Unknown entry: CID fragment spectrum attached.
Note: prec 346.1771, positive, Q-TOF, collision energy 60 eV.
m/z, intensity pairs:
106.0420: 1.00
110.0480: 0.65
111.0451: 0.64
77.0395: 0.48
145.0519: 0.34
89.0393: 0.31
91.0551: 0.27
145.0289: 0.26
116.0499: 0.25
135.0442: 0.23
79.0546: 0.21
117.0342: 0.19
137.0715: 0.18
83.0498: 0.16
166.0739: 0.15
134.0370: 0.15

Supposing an [M+H]+ ion, M works out to 346.1771 - 1.0073 = 345.1698 Da.
A 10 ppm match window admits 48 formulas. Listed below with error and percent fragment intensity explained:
C11H23N9O2S +0.8 ppm, 89%
C18H23N3O4 +2.8 ppm, 100%
C12H24N7O3P +5.8 ppm, 89%
The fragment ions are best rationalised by C18H23N3O4 (delta +2.8 ppm, RDBE 9).
Working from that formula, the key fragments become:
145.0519 C9H7NO+, loss of C9H17N2O3
145.0289 C9H5O2+, loss of C9H19N3O2
116.0499 C8H6N+, loss of C10H18N2O4
110.0480 C5H6N2O+, loss of C13H18NO3
91.0551 C7H7+, loss of C11H17N3O4
89.0393 C7H5+, loss of C11H19N3O4
77.0395 C6H5+, loss of C12H19N3O4; phenyl
Output: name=N,N,4-trimethyl-3-{[5-(oxan-3-yl)-1,3,4-oxadiazol-2-yl]methoxy}benzamide; formula=C18H23N3O4; smiles=Cc1ccc(C(=O)N(C)C)cc1OCc1nnc(C2CCCOC2)o1
Because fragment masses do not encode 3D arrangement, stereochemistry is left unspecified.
